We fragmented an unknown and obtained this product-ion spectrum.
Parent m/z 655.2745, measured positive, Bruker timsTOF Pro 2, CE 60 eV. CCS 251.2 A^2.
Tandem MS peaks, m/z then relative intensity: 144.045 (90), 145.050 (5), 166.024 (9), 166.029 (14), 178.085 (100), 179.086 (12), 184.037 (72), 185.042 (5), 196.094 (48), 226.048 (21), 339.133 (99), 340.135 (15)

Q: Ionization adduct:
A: [2M+Na]+
Q: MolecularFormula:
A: C17H20N2O4
Q: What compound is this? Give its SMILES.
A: N(CCC(=O)O)(C(=O)c1ccc2[nH]ccc2c1)C1CCOCC1
